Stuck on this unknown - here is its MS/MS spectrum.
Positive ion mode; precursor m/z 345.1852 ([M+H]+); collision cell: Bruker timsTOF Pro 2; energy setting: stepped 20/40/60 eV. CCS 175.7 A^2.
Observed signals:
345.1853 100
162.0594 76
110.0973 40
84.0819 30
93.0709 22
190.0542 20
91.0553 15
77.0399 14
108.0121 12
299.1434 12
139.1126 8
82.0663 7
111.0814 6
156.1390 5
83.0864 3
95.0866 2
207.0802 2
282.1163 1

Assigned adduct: [M+H]+. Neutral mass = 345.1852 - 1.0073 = 344.1779 Da.
Formula: C16H28N2O4S, +2.7 ppm, RDBE 4 (one of 52 candidates at 10 ppm).
Product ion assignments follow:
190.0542 C7H12NO3S+, loss of C9H17NO
162.0594 C6H12NO2S+, loss of C10H17NO2
110.0973 C7H12N+, loss of C9H17NO4S
93.0709 C7H9+, loss of C9H20N2O4S
91.0553 C7H7+, loss of C9H22N2O4S
84.0819 C5H10N+, loss of C11H19NO4S; tetrahydropyridinium (piperidine type)
77.0399 C6H5+, loss of C10H24N2O4S
These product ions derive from CCOC1CC(NC(=O)C2CCN(S(C)(=O)=O)CC2)C12CCC2, molecular formula C16H28N2O4S.
